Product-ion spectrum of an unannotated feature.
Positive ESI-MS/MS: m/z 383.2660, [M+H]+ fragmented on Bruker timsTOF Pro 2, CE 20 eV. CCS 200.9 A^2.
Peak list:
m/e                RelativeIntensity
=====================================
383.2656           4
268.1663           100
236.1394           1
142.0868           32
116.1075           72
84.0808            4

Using [M+H]+, the arithmetic 383.2660 - 1.0073 gives 382.2587 Da for M.
With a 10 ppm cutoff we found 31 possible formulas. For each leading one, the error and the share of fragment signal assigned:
C12H34N10O2S +0.1 ppm, 100%
C19H34N4O4 +1.9 ppm, 100%
C17H31FN8O -4.6 ppm, 100%
C15H30N10O2 +8.9 ppm, 100%
Fragment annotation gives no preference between C19H34N4O4 and C15H30N10O2; C19H34N4O4 is the formula (+1.9 ppm, RDBE 5).
Subformula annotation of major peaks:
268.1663 C13H22N3O3+, loss of C6H13NO
142.0868 C7H12NO2+, loss of C12H23N3O2
116.1075 C6H14NO+, loss of C13H21N3O3
84.0808 C5H10N+, loss of C14H25N3O4; tetrahydropyridinium (piperidine type)
Our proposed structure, COC1CCN(C(=O)NCC2(NC(=O)N3CCC(OC)CC3)CCC2)CC1, matches the formula C19H34N4O4.
